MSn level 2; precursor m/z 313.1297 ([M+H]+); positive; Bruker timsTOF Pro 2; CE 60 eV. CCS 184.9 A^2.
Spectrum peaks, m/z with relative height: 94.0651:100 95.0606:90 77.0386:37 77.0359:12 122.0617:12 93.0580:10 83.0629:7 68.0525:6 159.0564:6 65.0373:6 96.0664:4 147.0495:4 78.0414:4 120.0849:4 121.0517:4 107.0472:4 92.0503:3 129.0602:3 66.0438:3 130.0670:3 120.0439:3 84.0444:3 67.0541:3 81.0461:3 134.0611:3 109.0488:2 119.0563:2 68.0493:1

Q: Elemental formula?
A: C16H16N4O3
Q: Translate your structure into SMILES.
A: Cc1cnn(Cc2cc(C(=O)Nc3c(C)cccc3O)no2)c1
Q: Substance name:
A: N-(2-hydroxy-6-methylphenyl)-5-[(4-methyl-1H-pyrazol-1-yl)methyl]-1,2-oxazole-3-carboxamide
